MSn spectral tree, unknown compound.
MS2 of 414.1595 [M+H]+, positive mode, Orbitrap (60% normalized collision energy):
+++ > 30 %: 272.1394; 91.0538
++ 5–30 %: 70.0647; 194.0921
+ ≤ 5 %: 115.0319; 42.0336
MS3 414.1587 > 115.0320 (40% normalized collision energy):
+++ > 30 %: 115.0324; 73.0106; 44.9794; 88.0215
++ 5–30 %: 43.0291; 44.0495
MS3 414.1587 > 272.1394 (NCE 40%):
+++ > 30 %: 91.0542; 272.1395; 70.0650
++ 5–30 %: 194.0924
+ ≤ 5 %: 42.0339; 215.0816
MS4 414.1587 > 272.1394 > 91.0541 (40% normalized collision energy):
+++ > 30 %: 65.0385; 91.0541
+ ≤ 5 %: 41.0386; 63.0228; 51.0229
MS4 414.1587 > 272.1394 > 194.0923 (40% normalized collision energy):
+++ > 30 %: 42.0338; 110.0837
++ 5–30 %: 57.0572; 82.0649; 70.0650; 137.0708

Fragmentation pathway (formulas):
C20H24N5O3S+ -(C16H17N3O3)-> C4H7N2S+
C20H24N5O3S+ -(C5H6N2OS)-> C15H18N3O2+ -(C8H11N3O2)-> C7H7+
C20H24N5O3S+ -(C5H6N2OS)-> C15H18N3O2+ -(C6H6)-> C9H12N3O2+
Suggest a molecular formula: C20H23N5O3S
What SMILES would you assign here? Cc1csc(NC(=O)CN2CCC3(CC2)NC(=O)N(Cc2ccccc2)C3=O)n1
